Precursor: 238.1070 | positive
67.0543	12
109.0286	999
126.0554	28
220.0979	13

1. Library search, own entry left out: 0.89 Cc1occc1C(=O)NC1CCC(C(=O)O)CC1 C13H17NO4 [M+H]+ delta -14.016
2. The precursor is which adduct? [M+H]+
3. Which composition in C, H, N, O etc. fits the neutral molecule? C12H15NO4
4. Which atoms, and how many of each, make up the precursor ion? C12H16NO4+
5. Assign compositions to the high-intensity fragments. 109.0286 C6H5O2+
6. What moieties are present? carboxylic acid, amide, furan
7. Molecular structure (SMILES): Cc1ccoc1C(=O)NC1CCC(C(=O)O)C1
8. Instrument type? Orbitrap ID-X
9. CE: NCE 30
